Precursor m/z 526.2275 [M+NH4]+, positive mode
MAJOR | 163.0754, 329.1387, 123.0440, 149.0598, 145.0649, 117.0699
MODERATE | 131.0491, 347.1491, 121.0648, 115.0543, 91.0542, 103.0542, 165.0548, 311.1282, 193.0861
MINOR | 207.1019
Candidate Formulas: C25H32O11 (-1.5 ppm), C27H26F6N2O (-2.5 ppm), C22H33FO12 (-3.8 ppm), C29H30ClF5 (-3.8 ppm); 183 CHNOPSFCl formulas within 5 ppm
Formula: C25H32O11
Precursor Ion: C25H36NO11+
Np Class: Shikimates and Phenylpropanoids; Diarylheptanoids
Groups: ketone, phenol, alcohol, glycoside, benzene ring
Smiles: O=C(CCc1ccc(O)c(O)c1)CC(CCc1ccc(O)c(O)c1)OC1OC(CO)C(O)C(O)C1O
Name: Hirsutanonol5-O-glucoside
Main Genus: Alnus
Instrument: Orbitrap ID-X, MSn scans merged into one pseudo-MS2
Collision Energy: merged NCE 15/20/40/60
